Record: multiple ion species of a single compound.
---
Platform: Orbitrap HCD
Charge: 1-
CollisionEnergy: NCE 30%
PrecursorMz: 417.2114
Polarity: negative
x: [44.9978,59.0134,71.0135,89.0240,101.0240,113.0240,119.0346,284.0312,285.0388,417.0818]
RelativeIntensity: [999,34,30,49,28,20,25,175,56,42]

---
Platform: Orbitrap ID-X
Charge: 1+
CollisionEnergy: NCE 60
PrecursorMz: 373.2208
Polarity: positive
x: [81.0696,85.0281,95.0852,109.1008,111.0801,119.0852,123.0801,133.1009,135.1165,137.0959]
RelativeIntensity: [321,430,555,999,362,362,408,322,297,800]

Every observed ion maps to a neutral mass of 372.2132 from 417.2114 as [M+HCOO]-; 372.2135 from 373.2208 as [M+H]+.
Which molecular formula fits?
C19H32O7
Product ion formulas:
from the [M+H]+ precursor, 137.0959 C9H13O+, 123.0801 C8H11O+, 109.1008 C8H13+, 95.0852 C7H11+, 85.0281 C4H5O2+
What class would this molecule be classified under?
Fatty Acyls / Fatty acyl glycosides
How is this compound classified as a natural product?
Terpenoids / Apocarotenoids
Proper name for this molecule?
Megastigm-5-en-4-one 9-glucoside
Write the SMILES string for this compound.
CC1=C(CCC(C)OC2OC(CO)C(O)C(O)C2O)C(C)(C)CCC1=O
